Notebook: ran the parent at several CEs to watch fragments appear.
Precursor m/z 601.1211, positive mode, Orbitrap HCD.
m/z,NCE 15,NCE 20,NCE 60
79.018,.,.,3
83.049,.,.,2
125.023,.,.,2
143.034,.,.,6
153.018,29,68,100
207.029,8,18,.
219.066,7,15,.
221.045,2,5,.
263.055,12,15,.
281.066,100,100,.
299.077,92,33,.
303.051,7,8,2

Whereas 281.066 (C13H13O7+) is the most intense fragment under gentle conditions, 153.018 (C7H5O4+) prevails under harsh ones.
1. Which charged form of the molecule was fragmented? [M+H]+
2. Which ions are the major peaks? 299.077 C13H15O8+, 281.066 C13H13O7+, 263.055 C13H11O6+, 219.066 C12H11O4+, 207.029 C10H7O5+, 153.018 C7H5O4+
3. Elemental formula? C28H24O15
4. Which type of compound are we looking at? Flavonoids / Flavonoid glycosides
5. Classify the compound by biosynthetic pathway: Shikimates and Phenylpropanoids / Flavonoids
6. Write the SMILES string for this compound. CC1OC(Oc2c(-c3ccc(O)c(O)c3)oc3cc(O)cc(O)c3c2=O)C(OC(=O)c2cc(O)c(O)c(O)c2)C(O)C1O
7. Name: 2''-O-Galloylquercitrin
8. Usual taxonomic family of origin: Polygonaceae
